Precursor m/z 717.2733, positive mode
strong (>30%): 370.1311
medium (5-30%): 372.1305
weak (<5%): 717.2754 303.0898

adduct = [2M+Na]+
neutral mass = 347.1416
formula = C16H21N5O2S
instrument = Bruker timsTOF Pro 2
collision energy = stepped 20/40/60 eV
ccs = 259.7
